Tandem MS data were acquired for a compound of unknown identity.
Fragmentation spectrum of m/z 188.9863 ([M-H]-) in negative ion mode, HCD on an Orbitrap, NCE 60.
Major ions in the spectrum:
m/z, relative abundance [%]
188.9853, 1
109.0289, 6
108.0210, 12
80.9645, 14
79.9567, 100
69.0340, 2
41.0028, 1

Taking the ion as [M-H]-, the neutral mass is 188.9863 + 1.0073 = 189.9936 Da.
There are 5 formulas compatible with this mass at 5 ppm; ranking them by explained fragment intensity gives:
C6H6O5S -0.1 ppm, 100%
C4H8F2O2S2 +1.0 ppm, 2%
C9H3ClN2O +1.0 ppm, 1%
In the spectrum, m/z 79.9567 is attributed to O3S- from C6H6O5S, which C4H8F2O2S2 cannot reproduce.
The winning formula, C6H6O5S, shows a -0.1 ppm deviation and RDBE 4.
Here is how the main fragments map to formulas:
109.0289 C6H5O2-, loss of sulfur trioxide (O3S)
108.0210 C6H4O2-, loss of HO3S
80.9645 HO3S-, loss of C6H4O2
79.9567 O3S-, loss of C6H5O2; SO3 radical anion
Substructure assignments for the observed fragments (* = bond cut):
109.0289 *c1cc(O)ccc1O
108.0210 *c1cc(O)ccc1O
80.9645 *S(=O)(=O)O
79.9567 *S(=O)(=O)O
Identification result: 2,5-Dihydroxybenzenesulfonic Acid (C6H6O5S) with SMILES O=S(=O)(O)c1cc(O)ccc1O.
